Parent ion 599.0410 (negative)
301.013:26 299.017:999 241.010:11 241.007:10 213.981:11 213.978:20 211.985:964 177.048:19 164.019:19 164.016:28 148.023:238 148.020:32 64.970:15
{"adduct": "[2M-H]-", "neutral_mass": "300.0238", "formula": "C11H12N2O4S2", "smiles": "Cc1nc2ccc(S(=O)(=O)N(C)CC(=O)O)cc2s1", "instrument": "Bruker timsTOF Pro 2", "collision_energy": "20/40/60 eV combined", "ccs": "217.1"}
